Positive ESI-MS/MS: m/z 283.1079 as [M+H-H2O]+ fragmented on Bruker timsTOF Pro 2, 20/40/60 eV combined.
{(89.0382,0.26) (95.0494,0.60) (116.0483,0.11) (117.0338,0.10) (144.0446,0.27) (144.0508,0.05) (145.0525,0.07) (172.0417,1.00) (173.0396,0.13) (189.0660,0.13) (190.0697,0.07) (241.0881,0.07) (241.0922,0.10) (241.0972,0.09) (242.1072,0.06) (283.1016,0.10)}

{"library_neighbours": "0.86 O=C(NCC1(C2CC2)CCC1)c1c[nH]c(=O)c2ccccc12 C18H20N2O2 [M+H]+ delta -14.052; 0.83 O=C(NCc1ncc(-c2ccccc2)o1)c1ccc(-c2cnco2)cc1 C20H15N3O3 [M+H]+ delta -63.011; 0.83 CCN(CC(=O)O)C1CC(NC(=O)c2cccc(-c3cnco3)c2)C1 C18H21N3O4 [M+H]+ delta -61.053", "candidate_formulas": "C16H16N2O4 (+0.6 ppm), C17H17FN2S (+5.1 ppm), C8H21ClN6O2S (-7.8 ppm); 43 CHNOPSFCl formulas within 10 ppm", "formula": "C16H16N2O4", "precursor_ion": "C16H15N2O3+", "fragments": "172.0417 C10H6NO2+; 144.0446 C9H6NO+; 95.0494 C6H7O+", "smiles": "C(=O)(O)CC1(NC(=O)c2cccc(-c3cnco3)c2)CCC1", "name": "2-{1-[3-(1,3-oxazol-5-yl)benzamido]cyclobutyl}acetic acid"}
